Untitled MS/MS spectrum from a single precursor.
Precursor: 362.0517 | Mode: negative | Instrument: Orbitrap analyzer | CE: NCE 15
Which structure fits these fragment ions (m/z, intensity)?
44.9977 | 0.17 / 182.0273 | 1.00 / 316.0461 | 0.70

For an [M+HCOO]- ion, the uncharged species has mass 362.0517 - 44.9982 = 317.0535 Da.
Exam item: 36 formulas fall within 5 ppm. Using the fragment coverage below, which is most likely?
C11H16ClN5S2 -0.2 ppm, 100%
C11H7F4N5O2 -0.3 ppm, 100%
C16H10ClF2N3 +1.2 ppm, 100%
C16H15NO2S2 -2.9 ppm, 100%
C9H17Cl2N3O5 -3.2 ppm, 100%
Fragment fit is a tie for C16H15NO2S2 and C11H16ClN5S2. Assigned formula C16H15NO2S2 (-2.9 ppm, RDBE 10).
MS2 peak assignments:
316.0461 C16H14NO2S2-, loss of formic acid from the adduct (CH2O2)
182.0273 C8H8NO2S-, loss of C9H8O2S
Substructures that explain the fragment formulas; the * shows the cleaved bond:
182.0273 *C(C)(O)CNC(=O)c1ccsc1
Which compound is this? N-[2-(1-benzothiophen-2-yl)-2-hydroxypropyl]thiophene-3-carboxamide, C16H15NO2S2, SMILES CC(O)(CNC(=O)c1ccsc1)c1cc2ccccc2s1.
